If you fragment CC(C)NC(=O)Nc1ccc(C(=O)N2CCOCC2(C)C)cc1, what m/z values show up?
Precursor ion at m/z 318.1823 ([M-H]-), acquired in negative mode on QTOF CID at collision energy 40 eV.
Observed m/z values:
mzs = [84.0089, 92.0509, 131.0620, 147.0570, 161.0720, 233.1301];
intensities = [4, 20, 10, 2, 15, 100];
label = ["C3H2NO2-", "C6H6N-", "C8H7N2-", "C8H7N2O-", "C9H9N2O-", "C13H17N2O2-"]
